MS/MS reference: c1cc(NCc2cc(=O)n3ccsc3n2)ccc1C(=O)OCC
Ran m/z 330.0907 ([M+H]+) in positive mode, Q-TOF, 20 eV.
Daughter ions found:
Peak m/z|I(rel)|label
101.017|4|
121.089|3|C8H11N+
158.060|5|C10H8NO+
165.012|19|C7H5N2OS+
165.079|5|C9H11NO2+
186.092|4|
230.082|54|
257.062|6|
258.070|10|C13H12N3OS+
284.050|20|C14H10N3O2S+
286.102|3|C15H16N3OS+
288.079|2|C14H14N3O2S+
302.095|3|C15H16N3O2S+
330.091|100|C16H16N3O3S+
